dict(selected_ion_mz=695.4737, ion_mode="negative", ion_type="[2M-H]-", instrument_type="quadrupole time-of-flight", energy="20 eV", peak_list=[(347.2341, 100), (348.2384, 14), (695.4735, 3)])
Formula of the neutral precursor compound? C20H32N2O3. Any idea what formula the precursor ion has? C40H63N4O6-. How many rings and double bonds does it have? 6.
